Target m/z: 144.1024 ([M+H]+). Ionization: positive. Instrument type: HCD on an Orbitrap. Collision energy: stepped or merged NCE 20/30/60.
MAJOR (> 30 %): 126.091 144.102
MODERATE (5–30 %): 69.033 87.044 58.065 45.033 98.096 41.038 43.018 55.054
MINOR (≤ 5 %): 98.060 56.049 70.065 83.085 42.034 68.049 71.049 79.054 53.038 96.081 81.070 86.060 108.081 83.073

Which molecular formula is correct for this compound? C7H13NO2. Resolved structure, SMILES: CCC1NCCC1C(=O)O. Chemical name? 2-ethylpyrrolidine-3-carboxylic acid.
